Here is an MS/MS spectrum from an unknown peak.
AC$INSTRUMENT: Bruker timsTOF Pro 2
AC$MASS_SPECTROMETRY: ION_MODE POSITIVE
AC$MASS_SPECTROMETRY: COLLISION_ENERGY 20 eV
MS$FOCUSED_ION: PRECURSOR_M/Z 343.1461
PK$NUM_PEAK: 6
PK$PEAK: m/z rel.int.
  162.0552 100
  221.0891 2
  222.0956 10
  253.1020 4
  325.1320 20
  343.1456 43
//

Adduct [M+H]+ -> M = 343.1461 - 1.0073 = 342.1388 Da
Of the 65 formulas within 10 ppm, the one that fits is C19H19FN2O3 (+2.5 ppm, RDBE 11).
Assigned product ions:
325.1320 C19H18FN2O2+, loss of water (H2O)
253.1020 C17H14FO+, loss of C2H6N2O2
162.0552 C9H8NO2+, loss of C10H12FNO
The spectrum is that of 3-[2-(4-fluorophenyl)-4-hydroxypyrrolidine-1-carbonyl]-N-methylbenzamide, C19H19FN2O3, SMILES CNC(=O)c1cccc(C(=O)N2CC(O)CC2c2ccc(F)cc2)c1.
